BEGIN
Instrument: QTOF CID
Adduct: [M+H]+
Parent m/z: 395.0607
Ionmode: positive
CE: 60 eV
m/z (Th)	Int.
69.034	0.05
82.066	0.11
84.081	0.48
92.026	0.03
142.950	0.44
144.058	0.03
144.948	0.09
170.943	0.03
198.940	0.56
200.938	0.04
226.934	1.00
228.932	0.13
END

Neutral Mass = 394.0528
Fragments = 226.934 C8H4BrO3+; 198.940 C7H4BrO2+; 84.081 C5H10N+
Diagnostic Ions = 84.081 = tetrahydropyridinium (piperidine type)
Formula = C17H19BrN2O4
Rdbe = 9
Smiles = O=C(O)c1cc(Br)cc(C(=O)NC2CCN(C(=O)C3CC3)CC2)c1
